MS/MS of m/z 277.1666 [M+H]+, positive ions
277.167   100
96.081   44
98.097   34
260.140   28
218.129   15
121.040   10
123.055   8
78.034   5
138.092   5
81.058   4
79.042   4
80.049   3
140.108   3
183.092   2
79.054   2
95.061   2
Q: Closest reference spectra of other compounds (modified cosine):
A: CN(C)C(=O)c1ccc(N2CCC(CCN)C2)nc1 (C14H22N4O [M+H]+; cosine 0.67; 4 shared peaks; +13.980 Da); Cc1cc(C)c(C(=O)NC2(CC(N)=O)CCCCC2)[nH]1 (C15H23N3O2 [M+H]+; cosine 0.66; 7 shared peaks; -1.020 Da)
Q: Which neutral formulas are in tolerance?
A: C11H21FN4O3 (-1.6 ppm), C14H20N4O2 (+2.5 ppm), C12H25N2O3P (-3.5 ppm), C13H25ClN2O2 (-4.1 ppm), C14H28OS2 (+4.2 ppm); 9 CHNOPSFCl formulas within 10 ppm
Q: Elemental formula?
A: C14H20N4O2
Q: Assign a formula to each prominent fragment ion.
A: 260.140 C14H18N3O2+, 98.097 C6H12N+, 96.081 C6H10N+
Q: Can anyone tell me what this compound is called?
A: 4-{[(1-acetylpiperidin-4-yl)methyl]amino}pyridine-3-carboxamide
Q: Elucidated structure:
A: CC(=O)N1CCC(CNc2ccncc2C(N)=O)CC1
Q: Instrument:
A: Bruker timsTOF Pro 2
Q: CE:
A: stepped 20/40/60 eV
Q: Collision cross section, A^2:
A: 169.1
